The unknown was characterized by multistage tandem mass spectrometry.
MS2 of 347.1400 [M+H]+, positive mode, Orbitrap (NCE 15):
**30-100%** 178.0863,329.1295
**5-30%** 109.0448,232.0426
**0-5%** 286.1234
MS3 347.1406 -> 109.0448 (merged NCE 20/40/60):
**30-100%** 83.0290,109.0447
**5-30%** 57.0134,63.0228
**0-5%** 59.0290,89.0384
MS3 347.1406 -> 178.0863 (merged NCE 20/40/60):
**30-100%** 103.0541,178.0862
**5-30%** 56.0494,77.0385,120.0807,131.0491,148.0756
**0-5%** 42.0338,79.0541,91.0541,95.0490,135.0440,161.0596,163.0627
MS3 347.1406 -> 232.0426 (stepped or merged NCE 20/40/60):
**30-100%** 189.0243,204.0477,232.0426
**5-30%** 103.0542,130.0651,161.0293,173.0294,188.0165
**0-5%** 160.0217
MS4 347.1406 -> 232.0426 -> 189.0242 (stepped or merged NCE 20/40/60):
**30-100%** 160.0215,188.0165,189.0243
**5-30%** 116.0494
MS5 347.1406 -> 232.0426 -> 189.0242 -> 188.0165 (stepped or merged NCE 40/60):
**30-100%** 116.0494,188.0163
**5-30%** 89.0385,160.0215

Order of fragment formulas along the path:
C18H20FN2O4+ -(C11H14N2O4)-> C7H6F+
C18H20FN2O4+ -(C8H8FNO2)-> C10H12NO2+
Formula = C18H19FN2O4
Smiles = CC(O)(CNC(=O)NCc1ccc(F)cc1)c1ccc2c(c1)OCO2
